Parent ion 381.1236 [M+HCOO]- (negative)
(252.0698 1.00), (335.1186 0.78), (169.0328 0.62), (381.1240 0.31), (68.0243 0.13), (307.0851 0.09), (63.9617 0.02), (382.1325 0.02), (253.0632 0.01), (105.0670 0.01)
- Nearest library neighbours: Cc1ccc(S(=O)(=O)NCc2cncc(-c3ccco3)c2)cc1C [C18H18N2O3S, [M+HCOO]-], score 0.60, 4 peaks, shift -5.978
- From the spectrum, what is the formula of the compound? C15H20N4O3S
- SMILES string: n1(CC2(O)CCN(S(=O)(=O)c3cccc(CC)c3)C2)ccnn1
- What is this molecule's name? 1-(3-ethylbenzenesulfonyl)-3-[(1H-1,2,3-triazol-1-yl)methyl]pyrrolidin-3-ol
- Instrument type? Bruker timsTOF Pro 2
- Energy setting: 20/40/60 eV combined
- CCS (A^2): 181.5
